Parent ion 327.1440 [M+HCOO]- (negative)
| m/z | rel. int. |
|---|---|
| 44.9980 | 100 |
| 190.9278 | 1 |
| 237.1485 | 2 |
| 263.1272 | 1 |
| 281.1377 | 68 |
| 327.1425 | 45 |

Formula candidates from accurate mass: C16H23FOS (+1.5 ppm), C8H19FN6O4 (+2.2 ppm), C15H22O5 (-3.3 ppm); 8 CHNOPSFCl formulas within 5 ppm. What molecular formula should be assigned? C15H22O5. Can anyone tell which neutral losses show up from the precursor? CH2O2 (formic acid from the adduct) to 281.1377. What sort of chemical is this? Prenol lipids / Terpene lactones. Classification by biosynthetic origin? Terpenoids > Sesquiterpenoids > Lactarane sesquiterpenoids. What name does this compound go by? Lactarorufin B. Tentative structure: CC1(CO)CC2C(O)C3=C(CC(C)(O)C2C1)C(=O)OC3. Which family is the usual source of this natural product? Russulaceae. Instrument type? Orbitrap ID-X. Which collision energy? NCE 15.
